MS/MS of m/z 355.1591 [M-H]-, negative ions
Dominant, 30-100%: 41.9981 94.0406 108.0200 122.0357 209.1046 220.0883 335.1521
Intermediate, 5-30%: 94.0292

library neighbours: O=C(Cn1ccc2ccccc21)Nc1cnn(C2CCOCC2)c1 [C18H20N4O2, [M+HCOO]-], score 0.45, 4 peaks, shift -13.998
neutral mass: 356.1660
candidate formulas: C16H22F2N4O3 (+1.1 ppm), C18H28O5S (+1.8 ppm), C10H24N6O8 (+2.3 ppm), C20H30Cl2O (-2.8 ppm), C11H22F6N4O2 (+4.7 ppm); 29 CHNOPSFCl formulas within 5 ppm
formula: C16H22F2N4O3
precursor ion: C16H21F2N4O3-
neutral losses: FH (hydrogen fluoride) to 335.1521
smiles: O=C(Nc1ccn(CC(=O)N2CCOCC2)n1)C1CCC(F)(F)CC1
name: 4,4-difluoro-N-{1-[2-(morpholin-4-yl)-2-oxoethyl]-1H-pyrazol-3-yl}cyclohexane-1-carboxamide
instrument: Orbitrap ID-X
collision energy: NCE 45
